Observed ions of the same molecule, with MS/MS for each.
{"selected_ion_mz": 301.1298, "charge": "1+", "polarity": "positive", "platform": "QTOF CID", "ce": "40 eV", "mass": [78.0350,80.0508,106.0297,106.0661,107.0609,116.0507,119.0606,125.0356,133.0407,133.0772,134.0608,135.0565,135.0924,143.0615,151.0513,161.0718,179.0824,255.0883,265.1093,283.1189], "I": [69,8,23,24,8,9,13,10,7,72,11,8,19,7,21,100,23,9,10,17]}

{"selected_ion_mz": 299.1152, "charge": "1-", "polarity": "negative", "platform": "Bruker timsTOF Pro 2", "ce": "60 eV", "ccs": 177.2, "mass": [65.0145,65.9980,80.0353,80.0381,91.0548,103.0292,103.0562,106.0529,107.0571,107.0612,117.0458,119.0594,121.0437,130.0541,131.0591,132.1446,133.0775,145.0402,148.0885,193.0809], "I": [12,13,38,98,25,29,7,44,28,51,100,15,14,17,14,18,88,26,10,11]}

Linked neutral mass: 300.1225 from 301.1298 as [M+H]+, 300.1225 from 299.1152 as [M-H]-
FORMULA	C15H16N4O3
FRAGMENTS	from the [M-H]- precursor, 133.0775 C8H9N2-; 117.0458 C7H5N2-; 107.0612 C6H7N2-; 103.0292 C6H3N2-; 80.0381 C4H4N2-
SMILES	O=C(O)c1cn[nH]c1C1CCCCN1C(=O)c1ccccn1
